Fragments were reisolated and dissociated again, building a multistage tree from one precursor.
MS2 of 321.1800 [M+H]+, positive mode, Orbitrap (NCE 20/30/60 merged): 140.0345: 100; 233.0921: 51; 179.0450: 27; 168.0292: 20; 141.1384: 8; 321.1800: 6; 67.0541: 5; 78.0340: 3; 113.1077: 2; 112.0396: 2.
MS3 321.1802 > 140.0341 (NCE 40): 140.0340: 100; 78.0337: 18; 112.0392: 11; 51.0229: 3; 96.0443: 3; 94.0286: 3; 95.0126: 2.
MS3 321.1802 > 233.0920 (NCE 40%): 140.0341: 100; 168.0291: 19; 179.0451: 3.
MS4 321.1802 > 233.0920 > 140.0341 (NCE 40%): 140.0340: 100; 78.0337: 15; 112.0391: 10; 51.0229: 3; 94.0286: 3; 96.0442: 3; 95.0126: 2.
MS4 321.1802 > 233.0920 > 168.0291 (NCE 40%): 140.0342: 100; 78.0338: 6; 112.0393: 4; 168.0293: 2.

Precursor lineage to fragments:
C17H25N2O4+ -(C5H12O)-> C12H13N2O3+
{"formula": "C17H24N2O4", "smiles": "CC(C)CCOC1CCN(C(=O)c2ccc(C(=O)O)cn2)CC1"}
